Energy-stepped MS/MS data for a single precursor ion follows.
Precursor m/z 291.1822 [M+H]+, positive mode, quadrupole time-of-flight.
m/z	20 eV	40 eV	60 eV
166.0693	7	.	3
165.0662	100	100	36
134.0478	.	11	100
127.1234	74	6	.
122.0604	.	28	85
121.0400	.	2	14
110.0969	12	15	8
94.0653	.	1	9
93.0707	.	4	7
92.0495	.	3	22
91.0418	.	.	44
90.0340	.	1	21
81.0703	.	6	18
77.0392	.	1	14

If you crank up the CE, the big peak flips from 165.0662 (C8H9N2O2+) to 134.0478 (C7H6N2O+).
fragments: 165.0662 C8H9N2O2+, 134.0478 C7H6N2O+, 127.1234 C7H15N2+, 122.0604 C7H8NO+, 121.0400 C6H5N2O+, 110.0969 C7H12N+, 92.0495 C6H6N+, 91.0418 C6H5N+
formula: C15H22N4O2
smiles: COCc1ccnc(NC(=O)N2CC(N)C3(CCC3)C2)c1
